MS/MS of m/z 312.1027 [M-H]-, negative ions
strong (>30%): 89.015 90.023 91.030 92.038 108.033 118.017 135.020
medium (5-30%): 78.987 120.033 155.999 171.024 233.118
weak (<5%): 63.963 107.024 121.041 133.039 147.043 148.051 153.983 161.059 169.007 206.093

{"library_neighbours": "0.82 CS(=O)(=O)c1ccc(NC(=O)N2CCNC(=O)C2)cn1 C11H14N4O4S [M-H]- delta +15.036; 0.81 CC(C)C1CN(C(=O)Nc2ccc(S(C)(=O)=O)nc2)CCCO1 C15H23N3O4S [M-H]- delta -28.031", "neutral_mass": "313.1096", "candidate_formulas": "C13H19N3O4S (+1.1 ppm), C9H18F2N5O3P (-5.0 ppm), C14H20FN3S2 (+5.5 ppm); 47 CHNOPSFCl formulas within 10 ppm", "formula": "C13H19N3O4S", "fragments": "171.024 C6H7N2O2S-; 118.017 C6H2N2O-; 108.033 C5H4N2O-; 92.038 C5H4N2-; 91.030 C5H3N2-; 90.023 C5H2N2-; 89.015 C5HN2-; 78.987 CH3O2S-", "smiles": "CN(CC1CCOC1)C(=O)Nc1ccc(S(C)(=O)=O)nc1", "instrument": "Bruker timsTOF Pro 2", "collision_energy": "60 eV", "ccs": "177.8"}
